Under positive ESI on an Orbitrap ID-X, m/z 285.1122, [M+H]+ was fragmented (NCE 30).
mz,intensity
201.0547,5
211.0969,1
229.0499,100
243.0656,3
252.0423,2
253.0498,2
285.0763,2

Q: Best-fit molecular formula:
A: C17H16O4
Q: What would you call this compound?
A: Swietenocoumarin B
Q: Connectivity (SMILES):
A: c12oc(=O)ccc1c(OC)c1ccoc1c2CC=C(C)C
